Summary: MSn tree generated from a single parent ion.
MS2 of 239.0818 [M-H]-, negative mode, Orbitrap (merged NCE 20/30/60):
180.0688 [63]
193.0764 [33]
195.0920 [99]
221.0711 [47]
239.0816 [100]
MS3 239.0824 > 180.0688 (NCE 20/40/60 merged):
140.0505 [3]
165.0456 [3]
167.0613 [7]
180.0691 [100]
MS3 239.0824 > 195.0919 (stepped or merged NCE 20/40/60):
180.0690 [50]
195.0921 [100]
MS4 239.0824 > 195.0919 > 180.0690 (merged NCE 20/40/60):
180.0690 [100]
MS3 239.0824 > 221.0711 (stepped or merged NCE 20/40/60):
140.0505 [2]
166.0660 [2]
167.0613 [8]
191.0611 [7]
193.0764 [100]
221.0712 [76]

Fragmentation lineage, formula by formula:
C14H11N2O2- -(C2H3O2)-> C12H8N2-
C14H11N2O2- -(CO2)-> C13H11N2- -(CH3)-> C12H8N2-
C14H11N2O2- -(H2O)-> C14H9N2O-
FORMULA	C14H12N2O2
CLASS	Harmala alkaloids
SMILES	O=C(O)CCc1nccc2c1[nH]c1ccccc12
NAME	3-(9H-pyrido(3,4-b)indol-1-yl)propanoic acid
